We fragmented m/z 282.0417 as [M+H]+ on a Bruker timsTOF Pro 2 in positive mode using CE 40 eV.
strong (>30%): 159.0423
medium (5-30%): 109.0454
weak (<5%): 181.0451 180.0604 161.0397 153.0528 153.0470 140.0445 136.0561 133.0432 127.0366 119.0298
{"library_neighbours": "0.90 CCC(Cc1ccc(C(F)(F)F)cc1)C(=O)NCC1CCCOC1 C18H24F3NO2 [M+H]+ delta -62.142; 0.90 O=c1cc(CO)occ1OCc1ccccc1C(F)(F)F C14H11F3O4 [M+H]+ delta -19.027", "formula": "C10H10F3NO3S", "precursor_ion": "C10H11F3NO3S+", "fragments": "159.0423 C8H6F3+", "smiles": "NC(=O)CS(=O)(=O)Cc1cccc(C(F)(F)F)c1"}
